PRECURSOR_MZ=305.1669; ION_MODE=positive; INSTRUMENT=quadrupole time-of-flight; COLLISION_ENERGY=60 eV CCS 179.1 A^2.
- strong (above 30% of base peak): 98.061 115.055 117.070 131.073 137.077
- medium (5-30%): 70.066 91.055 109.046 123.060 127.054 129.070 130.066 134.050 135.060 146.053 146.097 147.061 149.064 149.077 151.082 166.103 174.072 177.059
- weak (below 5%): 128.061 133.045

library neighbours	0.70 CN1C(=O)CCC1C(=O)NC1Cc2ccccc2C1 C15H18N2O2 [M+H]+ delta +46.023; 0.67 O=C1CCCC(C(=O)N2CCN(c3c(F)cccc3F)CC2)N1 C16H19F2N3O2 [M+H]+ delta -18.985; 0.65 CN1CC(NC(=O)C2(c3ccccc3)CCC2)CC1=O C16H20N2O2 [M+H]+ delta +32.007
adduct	[M+H]+
formula	C17H21FN2O2
precursor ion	C17H22FN2O2+
fragments	174.072 C11H9FN+, 137.077 C9H10F+, 131.073 C9H9N+, 117.070 C9H9+, 109.046 C7H6F+, 98.061 C5H8NO+, 91.055 C7H7+, 70.066 C4H8N+
smiles	Cc1cc(F)cc2c1CN(C(=O)CC1CCCC(=O)N1)CC2
